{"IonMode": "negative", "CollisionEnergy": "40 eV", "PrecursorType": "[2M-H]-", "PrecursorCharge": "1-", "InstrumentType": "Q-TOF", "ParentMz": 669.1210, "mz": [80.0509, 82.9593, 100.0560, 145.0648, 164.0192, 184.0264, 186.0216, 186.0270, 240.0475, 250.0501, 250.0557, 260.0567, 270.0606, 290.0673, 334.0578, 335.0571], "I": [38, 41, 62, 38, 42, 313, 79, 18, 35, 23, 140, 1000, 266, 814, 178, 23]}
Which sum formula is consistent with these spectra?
C13H15F2NO5S
Please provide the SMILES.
COc1ccc(S(=O)(=O)NC2(C)CC(F)(F)C2)cc1C(=O)O
